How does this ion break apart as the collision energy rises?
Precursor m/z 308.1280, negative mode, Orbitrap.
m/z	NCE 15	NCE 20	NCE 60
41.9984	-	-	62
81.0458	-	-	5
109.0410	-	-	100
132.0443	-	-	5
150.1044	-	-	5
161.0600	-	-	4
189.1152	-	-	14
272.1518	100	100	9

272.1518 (C14H18N5O-) rules the low-energy spectrum, and 109.0410 (C5H5N2O-) rules the high-energy one.
Note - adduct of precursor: [M+Cl]-
Annotate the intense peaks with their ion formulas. 272.1518 C14H18N5O-; 109.0410 C5H5N2O-; 41.9984 CNO-
Which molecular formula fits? C14H19N5O
Please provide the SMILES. c1(NCc2nc(C)cc(=O)[nH]2)cc(CC(C)C)ncn1
